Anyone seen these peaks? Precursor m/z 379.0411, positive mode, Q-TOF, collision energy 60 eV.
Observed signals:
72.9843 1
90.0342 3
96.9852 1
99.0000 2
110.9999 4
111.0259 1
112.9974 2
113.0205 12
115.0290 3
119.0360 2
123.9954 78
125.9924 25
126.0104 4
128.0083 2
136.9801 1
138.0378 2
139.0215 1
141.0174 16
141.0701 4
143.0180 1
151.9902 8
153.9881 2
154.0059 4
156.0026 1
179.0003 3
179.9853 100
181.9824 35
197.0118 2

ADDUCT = [M+H]+
FORMULA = C16H9ClF2N4O3
SMILES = NC(=O)c1ccc(NC(=O)c2noc(-c3cc(F)ccc3F)n2)cc1Cl
NAME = N-(4-carbamoyl-3-chlorophenyl)-5-(2,5-difluorophenyl)-1,2,4-oxadiazole-3-carboxamide
